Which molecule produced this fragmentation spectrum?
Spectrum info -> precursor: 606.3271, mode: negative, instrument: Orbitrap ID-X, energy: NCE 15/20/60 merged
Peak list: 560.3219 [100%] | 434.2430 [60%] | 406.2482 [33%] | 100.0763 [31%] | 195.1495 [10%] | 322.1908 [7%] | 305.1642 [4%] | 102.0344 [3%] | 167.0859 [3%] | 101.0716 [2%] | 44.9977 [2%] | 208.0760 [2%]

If [M+HCOO]- is correct, the neutral compound is 606.3271 - 44.9982 = 561.3289 Da.
Tolerance 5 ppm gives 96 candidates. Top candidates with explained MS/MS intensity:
C30H42F3N5O2 -0.3 ppm, 100%
C31H46F2N3O2P -1.2 ppm, 100%
C32H43N5O4 -4.6 ppm, 100%
Tied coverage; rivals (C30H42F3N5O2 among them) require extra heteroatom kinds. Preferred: C32H43N5O4, -4.6 ppm, RDBE 14.
Going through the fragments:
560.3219 C32H42N5O4-, loss of formic acid from the adduct (CH2O2)
434.2430 C26H32N3O3-, loss of C7H12N2O3
406.2482 C25H32N3O2-, loss of C8H12N2O4
322.1908 C20H24N3O-, loss of C13H20N2O5
305.1642 C20H21N2O-, loss of C13H23N3O5
195.1495 C11H19N2O-, loss of C22H25N3O5
100.0763 C5H10NO-, loss of C28H34N4O5
Likely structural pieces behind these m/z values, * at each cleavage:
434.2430 *C(=O)N1C(CCN(*)C(=O)CC(C)C)CCC1C(=O)NC(c1ccccc1)c1ccccc1
406.2482 *N(CCC1CCC(C(=O)NC(c2ccccc2)c2ccccc2)N1*)C(=O)CC(C)C
305.1642 *CCC1CCC(C(=O)NC(c2ccccc2)c2ccccc2)N1*
100.0763 *N(*)C(=O)CC(C)C
Formula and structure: C32H43N5O4; CNC(C)C(=O)NC1CN(C(=O)CC(C)C)CCC2CCC(C(=O)NC(c3ccccc3)c3ccccc3)N2C1=O
What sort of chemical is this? Carboxylic acids and derivatives / Amino acids, peptides, and analogues
